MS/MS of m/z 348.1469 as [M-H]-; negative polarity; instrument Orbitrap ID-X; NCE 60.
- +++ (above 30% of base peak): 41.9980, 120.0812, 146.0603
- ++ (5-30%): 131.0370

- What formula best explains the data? C19H19N5O2
- Can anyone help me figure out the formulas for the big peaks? 120.0812 C8H10N-; 41.9980 CNO-
- Identify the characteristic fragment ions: 41.9980 = cyanate
- Inferred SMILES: Cc1ccc(NC(=O)N2CC(c3nc(-c4cccnc4)no3)C2)cc1C
